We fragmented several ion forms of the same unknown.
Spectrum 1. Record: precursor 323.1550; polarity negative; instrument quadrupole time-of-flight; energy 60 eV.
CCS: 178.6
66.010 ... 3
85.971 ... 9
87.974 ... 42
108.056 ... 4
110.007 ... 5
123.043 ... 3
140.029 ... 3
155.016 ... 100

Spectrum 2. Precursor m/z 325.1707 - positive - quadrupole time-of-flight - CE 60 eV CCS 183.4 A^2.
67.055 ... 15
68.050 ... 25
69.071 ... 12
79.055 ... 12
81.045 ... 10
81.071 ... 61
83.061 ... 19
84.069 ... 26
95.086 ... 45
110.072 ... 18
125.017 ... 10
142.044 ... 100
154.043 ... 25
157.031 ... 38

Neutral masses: 324.1623 from 323.1550 as [M-H]-, 324.1634 from 325.1707 as [M+H]+.
Suggest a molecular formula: C15H24N4O2S. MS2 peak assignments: from the [M+H]+ precursor, 157.031 C7H9O2S+; 154.043 C6H8N3S+; 142.044 C5H8N3S+; 95.086 C7H11+; 81.071 C6H9+. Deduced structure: CC1CCCC(NC(=O)C[S+]([O-])c2n[nH]c(C3CC3)n2)C1C. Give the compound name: 2-[(5-cyclopropyl-1H-1,2,4-triazol-3-yl)sulfinyl]-N-(2,3-dimethylcyclohexyl)acetamide.
